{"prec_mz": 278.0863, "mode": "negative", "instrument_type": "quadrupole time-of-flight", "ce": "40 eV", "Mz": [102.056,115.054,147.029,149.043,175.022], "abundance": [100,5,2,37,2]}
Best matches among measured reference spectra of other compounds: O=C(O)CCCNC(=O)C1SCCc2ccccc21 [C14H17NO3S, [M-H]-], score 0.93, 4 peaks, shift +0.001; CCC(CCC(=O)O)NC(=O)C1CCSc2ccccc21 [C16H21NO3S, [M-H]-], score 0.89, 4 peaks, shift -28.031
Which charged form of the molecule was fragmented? [M-H]-
Which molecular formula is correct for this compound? C14H17NO3S
Structure, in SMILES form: CC(CNC(=O)C1SCCc2ccccc21)C(=O)O
